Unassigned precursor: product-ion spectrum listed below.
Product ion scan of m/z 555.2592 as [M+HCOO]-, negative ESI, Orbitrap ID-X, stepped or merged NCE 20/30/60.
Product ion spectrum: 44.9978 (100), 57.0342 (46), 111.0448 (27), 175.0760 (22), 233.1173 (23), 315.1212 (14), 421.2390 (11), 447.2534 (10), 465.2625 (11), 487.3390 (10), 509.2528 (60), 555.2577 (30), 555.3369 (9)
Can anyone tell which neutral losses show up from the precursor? CH2O2 (formic acid from the adduct) to 509.2528. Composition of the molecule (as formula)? C30H38O7. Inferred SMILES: C=C1C(=O)OC2CC(C)C3(O)C=C(C(C)=O)C4(CC3CC12)C(=O)OC1CC(C)C(CCC(C)=O)=CCC14.
